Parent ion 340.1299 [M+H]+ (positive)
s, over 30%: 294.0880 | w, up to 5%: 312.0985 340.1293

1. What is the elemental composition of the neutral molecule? C18H17N3O4
2. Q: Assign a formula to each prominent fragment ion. 294.0880 C16H12N3O3+
3. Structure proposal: CCOC(=O)c1ccn(-c2cccc(NC(=O)c3ccoc3C)c2)n1
4. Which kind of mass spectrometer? Bruker timsTOF Pro 2
5. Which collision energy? 20 eV
6. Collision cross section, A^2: 187.6
